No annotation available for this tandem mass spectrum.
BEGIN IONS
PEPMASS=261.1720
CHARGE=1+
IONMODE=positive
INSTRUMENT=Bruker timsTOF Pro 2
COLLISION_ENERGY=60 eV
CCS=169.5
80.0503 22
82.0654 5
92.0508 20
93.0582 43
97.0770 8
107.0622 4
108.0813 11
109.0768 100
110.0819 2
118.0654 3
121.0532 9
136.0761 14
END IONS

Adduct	[M+H]+
Formula	C14H20N4O
Groups	amide; pyrazole
Smiles	Cc1c(CNC(=O)c2cc[nH]c2C(C)C)cnn1C
